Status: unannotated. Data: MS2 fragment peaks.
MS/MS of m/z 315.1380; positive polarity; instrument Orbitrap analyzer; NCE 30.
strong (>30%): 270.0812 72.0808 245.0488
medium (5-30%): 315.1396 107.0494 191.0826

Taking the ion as [M+H]+, the neutral mass is 315.1380 - 1.0073 = 314.1307 Da.
24 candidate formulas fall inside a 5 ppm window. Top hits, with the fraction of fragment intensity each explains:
C13H20FN4O2P -0.2 ppm, 77%
C14H20ClFN4O -0.8 ppm, 77%
C12H16F2N6O2 +1.4 ppm, 77%
C14H22N2O4S +2.2 ppm, 77%
C9H17F3N6O3 -2.2 ppm, 69%
C12H16F2N6O2 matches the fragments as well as C14H22N2O4S; still, the formula is C14H22N2O4S (+2.2 ppm, RDBE 5).
Assigned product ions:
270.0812 C12H16NO4S+, loss of C2H7N
107.0494 C7H7O+, loss of C7H16N2O3S
72.0808 C4H10N+, loss of C10H13NO4S
Fragment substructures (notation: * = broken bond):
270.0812 *C(C)NS(=O)(=O)c1cccc(CC(=O)OCC)c1
72.0808 *C(C)CCN
In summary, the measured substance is CCOC(=O)Cc1cccc(S(=O)(=O)NC(C)CCN)c1, of composition C14H22N2O4S.
